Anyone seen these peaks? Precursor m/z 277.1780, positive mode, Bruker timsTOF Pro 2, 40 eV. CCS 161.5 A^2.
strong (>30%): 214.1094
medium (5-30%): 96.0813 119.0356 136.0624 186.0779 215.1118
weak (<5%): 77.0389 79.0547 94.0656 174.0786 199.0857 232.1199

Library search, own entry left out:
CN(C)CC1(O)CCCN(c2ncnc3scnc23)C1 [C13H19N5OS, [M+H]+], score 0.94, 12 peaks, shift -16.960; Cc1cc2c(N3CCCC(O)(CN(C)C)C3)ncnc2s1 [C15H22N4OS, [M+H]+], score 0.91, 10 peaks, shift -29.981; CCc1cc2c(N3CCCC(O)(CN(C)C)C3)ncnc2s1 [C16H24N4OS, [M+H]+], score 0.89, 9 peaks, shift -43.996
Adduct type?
[M+H]+
What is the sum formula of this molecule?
C13H20N6O
Connectivity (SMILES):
C1(O)(CN(C)C)CCCN(c2ncnc3[nH]ncc23)C1
Library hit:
3-[(dimethylamino)methyl]-1-{1H-pyrazolo[3,4-d]pyrimidin-4-yl}piperidin-3-ol
